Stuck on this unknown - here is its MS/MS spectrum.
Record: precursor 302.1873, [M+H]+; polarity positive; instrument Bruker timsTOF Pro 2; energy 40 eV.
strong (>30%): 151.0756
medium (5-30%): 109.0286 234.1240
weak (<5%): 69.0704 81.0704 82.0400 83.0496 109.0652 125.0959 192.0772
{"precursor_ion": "C17H24N3O2+", "formula": "C17H23N3O2", "smiles": "Cc1oc(C(C)C)cc1C(=O)Nc1cnn(C(C)C2CC2)c1"}
